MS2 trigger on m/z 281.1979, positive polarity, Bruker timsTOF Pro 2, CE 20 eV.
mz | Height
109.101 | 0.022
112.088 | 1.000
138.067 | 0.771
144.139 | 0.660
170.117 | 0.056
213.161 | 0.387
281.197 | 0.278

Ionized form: [M+H]+
What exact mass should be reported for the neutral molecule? 280.1899
Empirical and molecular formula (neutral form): C14H24N4O2
Key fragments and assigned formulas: 144.139 C8H18NO+; 138.067 C6H8N3O+; 112.088 C5H10N3+
Number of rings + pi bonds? 5
Proposed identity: 3-{[(2R,3R)-2-(propan-2-yl)oxolan-3-yl]methyl}-1-[2-(1H-pyrazol-1-yl)ethyl]urea
SMILES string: C(Cn1cccn1)NC(=O)NCC1CCOC1C(C)C
